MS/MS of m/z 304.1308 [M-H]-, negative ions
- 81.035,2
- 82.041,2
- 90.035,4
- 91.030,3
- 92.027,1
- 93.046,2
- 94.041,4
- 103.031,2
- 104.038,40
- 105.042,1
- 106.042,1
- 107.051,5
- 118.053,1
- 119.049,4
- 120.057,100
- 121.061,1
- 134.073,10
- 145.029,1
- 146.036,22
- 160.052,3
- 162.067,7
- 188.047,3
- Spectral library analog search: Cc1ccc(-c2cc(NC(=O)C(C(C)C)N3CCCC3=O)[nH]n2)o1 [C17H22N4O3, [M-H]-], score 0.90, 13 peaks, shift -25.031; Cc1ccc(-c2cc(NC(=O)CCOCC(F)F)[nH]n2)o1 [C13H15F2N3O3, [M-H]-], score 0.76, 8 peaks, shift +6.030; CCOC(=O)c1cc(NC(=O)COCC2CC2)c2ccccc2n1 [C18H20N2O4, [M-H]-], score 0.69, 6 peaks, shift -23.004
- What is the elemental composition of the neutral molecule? C15H19N3O4
- Determine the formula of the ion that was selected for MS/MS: C15H18N3O4-
- Canonical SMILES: COC(=O)CCCCC(=O)Nc1cc(-c2ccc(C)o2)n[nH]1
- MS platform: Bruker timsTOF Pro 2
- Energy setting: 60 eV
- Collision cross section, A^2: 182.2
